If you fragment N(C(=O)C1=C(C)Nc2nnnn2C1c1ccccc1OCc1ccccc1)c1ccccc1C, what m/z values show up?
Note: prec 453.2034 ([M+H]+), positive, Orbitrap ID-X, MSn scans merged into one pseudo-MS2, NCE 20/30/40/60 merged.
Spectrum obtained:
peak_mz | I | label
:-: | :-: | :-:
63.023 | 4 | C5H3+
65.038 | 24 | C5H5+
77.038 | 7 | C6H5+
89.038 | 9 | C7H5+
91.054 | 100 | C7H7+
103.054 | 5 | C8H7+
115.054 | 42 | 
131.060 | 13 | 
132.081 | 4 | C9H10N+
143.049 | 16 | C10H7O+
171.044 | 49 | 
186.054 | 5 | 
188.070 | 4 | 
227.069 | 7 | 
278.117 | 71 | C18H16NO2+
346.130 | 14 | C19H16N5O2+
